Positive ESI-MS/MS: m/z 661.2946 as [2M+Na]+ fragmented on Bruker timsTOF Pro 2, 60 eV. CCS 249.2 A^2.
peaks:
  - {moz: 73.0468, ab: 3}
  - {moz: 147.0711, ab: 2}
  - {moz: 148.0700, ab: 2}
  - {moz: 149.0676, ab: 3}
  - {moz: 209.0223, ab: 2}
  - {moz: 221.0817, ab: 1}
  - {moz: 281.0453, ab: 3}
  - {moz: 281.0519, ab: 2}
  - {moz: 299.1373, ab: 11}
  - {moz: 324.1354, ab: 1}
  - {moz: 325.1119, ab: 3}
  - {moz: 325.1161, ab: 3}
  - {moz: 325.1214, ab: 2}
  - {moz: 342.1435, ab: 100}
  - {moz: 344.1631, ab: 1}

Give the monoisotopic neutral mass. 319.1532. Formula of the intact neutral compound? C16H21N3O4. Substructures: amide, urea, benzene ring, pyrrolidine. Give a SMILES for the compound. CC(NC(N)=O)C(=O)N1CCCC1c1cccc2c1OCCO2.
